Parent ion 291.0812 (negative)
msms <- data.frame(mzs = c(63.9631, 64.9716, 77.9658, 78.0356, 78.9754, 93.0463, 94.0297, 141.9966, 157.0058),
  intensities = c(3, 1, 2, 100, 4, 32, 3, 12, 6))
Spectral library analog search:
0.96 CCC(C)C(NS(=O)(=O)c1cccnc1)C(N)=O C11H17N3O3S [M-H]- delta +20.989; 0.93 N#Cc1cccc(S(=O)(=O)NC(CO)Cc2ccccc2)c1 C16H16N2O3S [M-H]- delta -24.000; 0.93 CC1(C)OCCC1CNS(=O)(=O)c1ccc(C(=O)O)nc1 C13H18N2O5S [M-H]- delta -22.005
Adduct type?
[M-H]-
What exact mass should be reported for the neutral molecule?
292.0882
Formulas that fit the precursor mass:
C14H13F5O (-0.6 ppm), C14H16N2O3S (+1.1 ppm), C13H19Cl2FN2 (-8.4 ppm); 48 CHNOPSFCl formulas within 10 ppm
Formula:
C14H16N2O3S
What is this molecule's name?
N-[(2R)-1-hydroxy-3-phenylpropan-2-yl]pyridine-3-sulfonamide
Connectivity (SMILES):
O=S(=O)(NC(CO)Cc1ccccc1)c1cccnc1
MS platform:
Bruker timsTOF Pro 2
Energy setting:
60 eV
Collision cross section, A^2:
163.6
